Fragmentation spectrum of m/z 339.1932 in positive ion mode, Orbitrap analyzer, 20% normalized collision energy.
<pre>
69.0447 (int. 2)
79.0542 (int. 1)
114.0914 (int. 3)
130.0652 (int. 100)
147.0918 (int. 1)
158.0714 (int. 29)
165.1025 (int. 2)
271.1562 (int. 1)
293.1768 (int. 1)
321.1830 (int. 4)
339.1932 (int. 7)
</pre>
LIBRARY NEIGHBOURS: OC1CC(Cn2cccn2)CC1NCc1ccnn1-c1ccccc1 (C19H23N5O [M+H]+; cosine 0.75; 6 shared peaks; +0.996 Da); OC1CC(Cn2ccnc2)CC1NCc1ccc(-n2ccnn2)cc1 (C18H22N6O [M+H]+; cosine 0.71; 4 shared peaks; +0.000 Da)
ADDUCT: [M+H]+
NEUTRAL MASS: 338.1855
CANDIDATE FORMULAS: C10H24ClFN10 (+0.4 ppm), C18H22N6O (+1.2 ppm), C17H35ClS2 (-2.8 ppm); 19 CHNOPSFCl formulas within 5 ppm
FORMULA: C18H22N6O
PRECURSOR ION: C18H23N6O+
SMILES: OC1CC(Cn2cccn2)CC1NCc1ccc(-n2ccnn2)cc1
